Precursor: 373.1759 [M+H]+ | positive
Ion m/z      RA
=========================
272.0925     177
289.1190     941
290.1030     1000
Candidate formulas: C20H24N2O5 (+0.3 ppm), C18H26F2N2O2S (+0.9 ppm), C13H27ClF2N6S (+3.2 ppm); 41 CHNOPSFCl formulas within 5 ppm. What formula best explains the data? C20H24N2O5. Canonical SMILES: CC(C)CC(=O)NCCn1cc(C(=O)O)c(=O)cc1C(O)c1ccccc1. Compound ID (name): 3-Pyridinecarboxylic acid, 1,4-dihydro-6-(hydroxyphenylmethyl)-1-[2-[(3-methyl-1-oxobutyl)amino]ethyl]-4-oxo-. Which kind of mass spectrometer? Orbitrap ID-X. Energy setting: NCE 30.
